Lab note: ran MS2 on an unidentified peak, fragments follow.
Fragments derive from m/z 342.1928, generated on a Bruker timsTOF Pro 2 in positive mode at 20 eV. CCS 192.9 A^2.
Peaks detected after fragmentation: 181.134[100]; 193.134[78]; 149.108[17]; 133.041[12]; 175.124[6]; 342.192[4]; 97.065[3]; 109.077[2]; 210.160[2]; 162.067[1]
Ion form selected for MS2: [M+H]+
Which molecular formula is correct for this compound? C18H23N5O2
Propose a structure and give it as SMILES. CCn1cc(C2OCCCC2CNC(=O)c2cc(C#N)[nH]c2C)cn1
